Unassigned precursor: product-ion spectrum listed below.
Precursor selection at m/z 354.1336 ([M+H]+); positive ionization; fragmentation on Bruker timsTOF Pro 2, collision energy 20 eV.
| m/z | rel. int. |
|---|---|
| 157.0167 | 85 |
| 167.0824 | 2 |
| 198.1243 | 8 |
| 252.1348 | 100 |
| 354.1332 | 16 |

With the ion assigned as [M+H]+, the free molecule has mass 354.1336 - 1.0073 = 353.1263.
Candidates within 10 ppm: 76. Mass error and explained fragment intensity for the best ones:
C13H19N7O3S -1.9 ppm, 100%
C15H20ClN5O3 +2.4 ppm, 100%
C14H20N5O4P +2.9 ppm, 100%
Although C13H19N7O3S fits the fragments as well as C15H20ClN5O3 does, the formula is C15H20ClN5O3 (+2.4 ppm, RDBE 8).
Identify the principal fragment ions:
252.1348 C12H18N3O3+, loss of C3H3ClN2
198.1243 C9H16N3O2+, loss of C6H5ClN2O
157.0167 C6H6ClN2O+, loss of C9H15N3O2
Annotated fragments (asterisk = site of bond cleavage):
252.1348 *CCC(=O)N(C)C1COCC1Oc1cnn(C)c1
198.1243 *N(C)C1COCC1Oc1cnn(C)c1
157.0167 *C(=O)CCn1cc(Cl)cn1
Answer: C15H20ClN5O3, CN(C(=O)CCn1cc(Cl)cn1)C1COCC1Oc1cnn(C)c1
